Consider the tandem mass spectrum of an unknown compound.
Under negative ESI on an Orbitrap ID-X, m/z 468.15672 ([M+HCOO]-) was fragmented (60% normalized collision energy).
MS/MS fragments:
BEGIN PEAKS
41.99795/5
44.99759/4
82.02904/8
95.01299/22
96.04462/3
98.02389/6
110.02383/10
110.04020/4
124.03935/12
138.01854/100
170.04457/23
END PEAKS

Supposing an [M+HCOO]- ion, M works out to 468.15672 - 44.9982 = 423.1585 Da.
formula_candidates=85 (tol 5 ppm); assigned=C23H22FN3O4; error=-2.2 ppm; rdbe=14
Going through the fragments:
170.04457 C7H8NO4-, loss of C17H15FN2O2
124.03935 C6H6NO2-, loss of C18H17FN2O4
110.02383 C5H4NO2-, loss of C19H19FN2O4
98.02389 C4H4NO2-, loss of C20H19FN2O4
95.01299 C5H3O2-, loss of C19H20FN3O4
82.02904 C4H4NO-, loss of C20H19FN2O5
41.99795 CNO-, loss of C23H23FN2O5; cyanate
Fragment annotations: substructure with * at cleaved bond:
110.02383 *C(=O)C1CC(=O)N(*)C1
82.02904 *C1CC(=O)N(*)C1
Into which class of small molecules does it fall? Peptidomimetics / Hybrid peptides
These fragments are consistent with EiM08-09419, C23H22FN3O4 (COC(=O)C(Cc1c[nH]c2ccccc12)NC(=O)C1CC(=O)N(c2ccccc2F)C1).
